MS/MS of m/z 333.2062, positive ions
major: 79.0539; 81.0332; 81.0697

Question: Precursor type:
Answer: [M+H]+
Question: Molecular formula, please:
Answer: C20H28O4
Question: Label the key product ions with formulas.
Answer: 81.0697 C6H9+, 81.0332 C5H5O+, 79.0539 C6H7+
Question: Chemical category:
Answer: Diterpenoids
Question: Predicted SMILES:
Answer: C1=C(C(=O)O)C2(C)C(O)CC(C)C(C)(CCc3ccoc3)C2CC1
Question: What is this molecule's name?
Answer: 5-[2-(FURAN-3-YL)ETHYL]-8-HYDROXY-5,6,8A-TRIMETHYL-3,4,4A,6,7,8-HEXAHYDRONAPHTHALENE-1-CARBOXYLIC ACID
Question: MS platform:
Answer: Orbitrap ID-X
Question: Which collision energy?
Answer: 60% (normalized)
